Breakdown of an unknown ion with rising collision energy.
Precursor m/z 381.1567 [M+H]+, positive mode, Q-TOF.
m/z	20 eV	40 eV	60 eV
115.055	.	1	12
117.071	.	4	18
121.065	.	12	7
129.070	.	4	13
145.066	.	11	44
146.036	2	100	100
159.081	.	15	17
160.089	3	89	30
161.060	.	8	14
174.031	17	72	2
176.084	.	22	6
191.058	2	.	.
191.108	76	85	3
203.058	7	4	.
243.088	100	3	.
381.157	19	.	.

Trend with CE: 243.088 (C12H11N4O2+) dominant early, 146.036 (C7H4N3O+) dominant late.
fragments: 243.088 C12H11N4O2+, 191.108 C12H15O2+, 174.031 C8H4N3O2+, 161.060 C10H9O2+, 159.081 C11H11O+, 146.036 C7H4N3O+, 145.066 C10H9O+, 129.070 C10H9+
formula: C20H20N4O4
smiles: COc1ccc(C2CCCN2C(=O)c2cc3c(=O)[nH]cnc3cn2)cc1OC
